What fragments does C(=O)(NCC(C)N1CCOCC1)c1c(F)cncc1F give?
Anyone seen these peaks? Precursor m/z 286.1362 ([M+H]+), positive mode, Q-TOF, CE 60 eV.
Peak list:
# peak_mz	Abund %
64.0187	4
87.0045	21
94.0095	5
114.0154	100
142.0102	93
